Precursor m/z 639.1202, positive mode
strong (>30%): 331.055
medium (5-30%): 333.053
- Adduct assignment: [2M+Na]+
- What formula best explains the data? C14H16N2O2S2
- Fragment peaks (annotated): 331.055 C14H16N2NaO2S2+
- Instrument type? Bruker timsTOF Pro 2
- Which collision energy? 40 eV
- CCS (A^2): 243.4
